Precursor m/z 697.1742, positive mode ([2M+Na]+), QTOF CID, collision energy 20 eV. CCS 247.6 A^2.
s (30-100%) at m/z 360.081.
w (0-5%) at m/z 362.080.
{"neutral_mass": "337.0919", "formula": "C15H19N3O2S2"}
